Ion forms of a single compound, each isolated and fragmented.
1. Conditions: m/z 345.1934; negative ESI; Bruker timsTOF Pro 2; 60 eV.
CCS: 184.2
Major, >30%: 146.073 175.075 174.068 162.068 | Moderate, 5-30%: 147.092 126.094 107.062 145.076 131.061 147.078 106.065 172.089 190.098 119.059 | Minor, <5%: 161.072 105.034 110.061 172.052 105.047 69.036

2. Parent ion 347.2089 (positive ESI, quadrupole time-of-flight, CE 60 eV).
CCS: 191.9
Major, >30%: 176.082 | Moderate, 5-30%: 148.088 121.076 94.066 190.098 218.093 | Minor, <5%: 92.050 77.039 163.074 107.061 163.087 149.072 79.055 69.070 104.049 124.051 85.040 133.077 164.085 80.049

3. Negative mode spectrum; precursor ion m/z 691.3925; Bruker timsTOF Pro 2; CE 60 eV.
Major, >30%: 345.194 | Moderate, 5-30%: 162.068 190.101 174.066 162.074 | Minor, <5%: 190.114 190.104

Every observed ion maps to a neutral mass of 346.2007 from 345.1934 as [M-H]-, 346.2016 from 347.2089 as [M+H]+, 346.1999 from 691.3925 as [2M-H]-.
formula	C18H26N4O3
fragments	from the [2M-H]- precursor, 345.194 C18H25N4O3-, 190.101 C10H12N3O-, 174.066 C9H8N3O-, 162.068 C8H8N3O-
smiles	Cc1nc2cc(O)nn2c(C)c1CCC(=O)NC1CC(C)OC(C)C1
name	N-(2,6-dimethyloxan-4-yl)-3-{2-hydroxy-5,7-dimethylpyrazolo[1,5-a]pyrimidin-6-yl}propanamide
